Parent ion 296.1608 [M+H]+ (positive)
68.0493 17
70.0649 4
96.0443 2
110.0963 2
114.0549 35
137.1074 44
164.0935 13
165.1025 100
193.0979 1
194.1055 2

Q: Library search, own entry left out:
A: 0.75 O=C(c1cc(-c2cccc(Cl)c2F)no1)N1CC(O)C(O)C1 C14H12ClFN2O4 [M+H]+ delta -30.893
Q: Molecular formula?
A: C14H21N3O4
Q: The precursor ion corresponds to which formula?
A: C14H22N3O4+
Q: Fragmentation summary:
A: 165.1025 C9H13N2O+; 137.1074 C8H13N2+; 114.0549 C5H8NO2+; 70.0649 C4H8N+; 68.0493 C4H6N+
Q: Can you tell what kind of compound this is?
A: Carboxylic acids and derivatives / Amino acids, peptides, and analogues
Q: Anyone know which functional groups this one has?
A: lactam; carbamate; piperazine; pyrrolidine
Q: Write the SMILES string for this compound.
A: CC(CC12CCCN1C(=O)C1CCCN1C2=O)OC(N)=O
Q: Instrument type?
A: Orbitrap ID-X
Q: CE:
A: NCE 60
